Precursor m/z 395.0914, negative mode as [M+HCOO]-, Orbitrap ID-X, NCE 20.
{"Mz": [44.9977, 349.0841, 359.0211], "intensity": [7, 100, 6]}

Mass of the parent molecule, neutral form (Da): 350.0934
What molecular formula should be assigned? C19H15ClN4O
Translate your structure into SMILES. Nc1n[nH]c2cc(-c3ccc(=O)n(Cc4cccc(Cl)c4)c3)ccc12
